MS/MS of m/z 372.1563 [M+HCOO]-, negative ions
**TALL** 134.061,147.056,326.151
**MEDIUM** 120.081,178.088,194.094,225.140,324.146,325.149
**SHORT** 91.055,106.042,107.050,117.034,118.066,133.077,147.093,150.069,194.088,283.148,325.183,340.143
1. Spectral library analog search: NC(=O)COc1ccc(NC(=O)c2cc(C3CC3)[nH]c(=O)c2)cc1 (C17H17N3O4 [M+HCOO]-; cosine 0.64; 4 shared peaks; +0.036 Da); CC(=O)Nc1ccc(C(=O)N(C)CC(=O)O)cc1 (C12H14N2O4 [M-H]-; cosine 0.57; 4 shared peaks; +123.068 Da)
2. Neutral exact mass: 327.1583
3. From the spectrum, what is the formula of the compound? C18H21N3O3
4. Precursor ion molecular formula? C19H22N3O5-
5. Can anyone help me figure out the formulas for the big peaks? 326.151 C18H20N3O3-; 225.140 C15H17N2-; 178.088 C10H12NO2-; 147.056 C8H7N2O-; 134.061 C8H8NO-; 120.081 C8H10N-; 107.050 C7H7O-
6. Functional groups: amide; secondary amine; benzene ring
7. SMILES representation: CNC(=O)COc1cccc(CNC(C(N)=O)c2ccccc2)c1
8. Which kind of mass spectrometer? Bruker timsTOF Pro 2
9. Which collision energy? 20/40/60 eV combined
10. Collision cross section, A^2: 187.9
